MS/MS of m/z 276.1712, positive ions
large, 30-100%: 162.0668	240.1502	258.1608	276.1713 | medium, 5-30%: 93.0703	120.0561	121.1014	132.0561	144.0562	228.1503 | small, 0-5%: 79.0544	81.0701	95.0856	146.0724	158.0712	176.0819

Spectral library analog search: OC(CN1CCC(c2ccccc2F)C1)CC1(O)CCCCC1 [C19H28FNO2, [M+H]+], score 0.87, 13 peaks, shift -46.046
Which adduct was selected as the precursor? [M+H]+
neutral_monoisotopic_mass: 275.1634
Deduce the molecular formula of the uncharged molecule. C15H21N3O2
Formula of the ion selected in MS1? C15H22N3O2+
Fragment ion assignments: 258.1608 C15H20N3O+; 240.1502 C15H18N3+; 228.1503 C14H18N3+; 162.0668 C8H8N3O+; 144.0562 C8H6N3+; 132.0561 C7H6N3+; 121.1014 C9H13+; 120.0561 C6H6N3+
Tentative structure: N#Cc1ccc(NC(CO)C(O)C2CCCCC2)nc1
Which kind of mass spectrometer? Bruker timsTOF Pro 2
Which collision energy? 20 eV
Collision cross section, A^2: 171.6
